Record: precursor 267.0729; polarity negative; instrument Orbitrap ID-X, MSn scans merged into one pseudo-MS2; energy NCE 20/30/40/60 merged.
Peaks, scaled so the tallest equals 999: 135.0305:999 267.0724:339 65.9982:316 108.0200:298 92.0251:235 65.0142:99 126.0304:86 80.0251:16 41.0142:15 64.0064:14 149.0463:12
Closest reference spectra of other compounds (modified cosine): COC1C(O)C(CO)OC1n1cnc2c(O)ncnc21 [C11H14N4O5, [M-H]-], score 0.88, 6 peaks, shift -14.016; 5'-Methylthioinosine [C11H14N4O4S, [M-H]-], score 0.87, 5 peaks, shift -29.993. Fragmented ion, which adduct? [M-H]-. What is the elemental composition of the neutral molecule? C10H12N4O5. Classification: Purine nucleosides. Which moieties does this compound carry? alcohol, imidazole, pyrimidine. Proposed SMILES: O=c1nc[nH]c2c1ncn2C1OC(CO)C(O)C1O. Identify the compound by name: inosine.
